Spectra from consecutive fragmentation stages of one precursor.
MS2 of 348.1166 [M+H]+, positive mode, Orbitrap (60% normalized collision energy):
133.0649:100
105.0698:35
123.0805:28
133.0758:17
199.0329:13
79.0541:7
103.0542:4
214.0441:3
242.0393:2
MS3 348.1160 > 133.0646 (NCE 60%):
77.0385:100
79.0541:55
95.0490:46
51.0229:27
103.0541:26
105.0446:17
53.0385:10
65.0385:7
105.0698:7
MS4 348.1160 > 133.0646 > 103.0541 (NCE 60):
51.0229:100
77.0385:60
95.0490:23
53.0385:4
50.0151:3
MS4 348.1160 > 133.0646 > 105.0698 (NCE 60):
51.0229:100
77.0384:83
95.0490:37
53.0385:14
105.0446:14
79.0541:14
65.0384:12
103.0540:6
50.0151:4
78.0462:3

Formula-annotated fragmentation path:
C20H18N3OS+ -(C11H9N3S)-> C9H9O+ -(CH2O)-> C8H7+
C20H18N3OS+ -(C11H9N3S)-> C9H9O+ -(CO)-> C8H9+
formula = C20H17N3OS
smiles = c1(C)ccc(C(=O)Nc2cccc(-c3cn4ccsc4n3)c2)cc1C
